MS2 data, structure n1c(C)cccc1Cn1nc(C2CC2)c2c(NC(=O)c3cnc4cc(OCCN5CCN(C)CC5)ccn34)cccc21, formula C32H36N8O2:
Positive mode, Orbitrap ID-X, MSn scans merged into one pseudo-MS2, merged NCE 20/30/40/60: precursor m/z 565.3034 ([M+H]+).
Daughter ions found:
strong (>30%): 127.123
medium (5-30%): 42.034 56.050 70.065 84.081
weak (<5%): 58.065 97.076 98.084 112.100
